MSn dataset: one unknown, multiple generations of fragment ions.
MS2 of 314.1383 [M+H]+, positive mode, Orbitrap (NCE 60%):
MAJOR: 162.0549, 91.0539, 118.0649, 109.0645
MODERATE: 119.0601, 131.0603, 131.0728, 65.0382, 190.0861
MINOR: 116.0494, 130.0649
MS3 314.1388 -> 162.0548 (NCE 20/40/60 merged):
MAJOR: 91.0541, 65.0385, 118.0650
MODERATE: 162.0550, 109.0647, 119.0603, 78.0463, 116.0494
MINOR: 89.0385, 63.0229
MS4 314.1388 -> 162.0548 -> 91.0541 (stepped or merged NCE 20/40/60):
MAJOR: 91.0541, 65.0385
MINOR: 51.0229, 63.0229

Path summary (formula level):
C18H20NO4+ -(C9H12O2)-> C9H8NO2+ -(C2HNO2)-> C7H7+
Formula	C18H19NO4
Smiles	COc1ccccc1OCCCn1c(=O)oc2ccc(C)cc21
